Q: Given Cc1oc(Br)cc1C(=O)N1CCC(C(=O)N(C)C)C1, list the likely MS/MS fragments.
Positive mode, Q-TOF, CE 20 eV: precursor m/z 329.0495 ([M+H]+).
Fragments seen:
peak_mz|int|Annotation
72.045|34|C3H6NO+
141.103|41|C7H13N2O+
143.119|72|C7H15N2O+
144.102|35|
169.098|515|C8H13N2O2+
186.940|1000|C6H4BrO2+
249.126|30|C13H17N2O3+
283.993|104|C11H11BrNO3+
329.050|978|C13H18BrN2O3+
CCS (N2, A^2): 164.8
